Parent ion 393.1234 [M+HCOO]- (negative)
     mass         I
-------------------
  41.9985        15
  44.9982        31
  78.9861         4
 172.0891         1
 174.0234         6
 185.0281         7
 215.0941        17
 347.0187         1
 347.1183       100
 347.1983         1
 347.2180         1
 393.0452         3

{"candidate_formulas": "C16H20N4O3S (-1.2 ppm), C16H26ClO4P (-1.5 ppm), C13H18F2N4O5 (+1.9 ppm), C10H23Cl2FN6O2 (+2.4 ppm), C10H26Cl2N6OS (-4.0 ppm); 41 CHNOPSFCl formulas within 5 ppm", "formula": "C16H20N4O3S", "precursor_ion": "C17H21N4O5S-", "fragments": "347.1183 C16H19N4O3S-; 215.0941 C11H11N4O-; 41.9985 CNO-", "smiles": "Cc1cc(NC(=O)NC2(C)CCS(=O)(=O)C2)nn1-c1ccccc1", "instrument": "Orbitrap ID-X", "collision_energy": "NCE 15"}
